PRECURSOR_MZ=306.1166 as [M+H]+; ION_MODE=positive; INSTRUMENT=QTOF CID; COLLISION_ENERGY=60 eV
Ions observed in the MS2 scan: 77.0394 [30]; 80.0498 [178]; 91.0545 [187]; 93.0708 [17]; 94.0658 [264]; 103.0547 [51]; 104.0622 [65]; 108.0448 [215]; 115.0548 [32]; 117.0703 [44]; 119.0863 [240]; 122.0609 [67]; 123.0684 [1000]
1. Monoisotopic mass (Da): 305.1086
2. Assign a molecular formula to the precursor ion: C16H20NO3S+
3. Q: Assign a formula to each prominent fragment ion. 123.0684 C7H9NO+, 119.0863 C9H11+, 94.0658 C6H8N+
4. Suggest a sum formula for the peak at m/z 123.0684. C7H9NO+
5. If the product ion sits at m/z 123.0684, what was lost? C9H11O2S
6. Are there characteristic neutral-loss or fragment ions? 91.0545 = benzyl/tropylium; 77.0394 = phenyl
7. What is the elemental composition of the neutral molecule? C16H19NO3S
8. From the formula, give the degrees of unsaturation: 8
9. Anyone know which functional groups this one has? benzene ring, pyridine
10. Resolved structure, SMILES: Cc1ccc(C)c(CS(=O)(=O)Cc2ccn(C)c(=O)c2)c1
11. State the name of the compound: 4-{[(2,5-dimethylphenyl)methanesulfonyl]methyl}-1-methyl-1,2-dihydropyridin-2-one
